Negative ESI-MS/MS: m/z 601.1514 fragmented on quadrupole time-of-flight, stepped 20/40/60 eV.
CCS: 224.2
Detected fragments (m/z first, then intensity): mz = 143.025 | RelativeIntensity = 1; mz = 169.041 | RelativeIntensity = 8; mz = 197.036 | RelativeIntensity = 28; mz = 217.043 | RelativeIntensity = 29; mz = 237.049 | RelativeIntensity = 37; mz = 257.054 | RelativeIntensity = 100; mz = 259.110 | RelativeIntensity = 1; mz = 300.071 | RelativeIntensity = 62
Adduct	[2M-H]-
Formula	C11H10F3N5O2
Fragments	300.071 C11H9F3N5O2-
Smiles	N(C(=O)CCC(F)(F)F)c1ccc(-n2nn[nH]c2=O)cc1
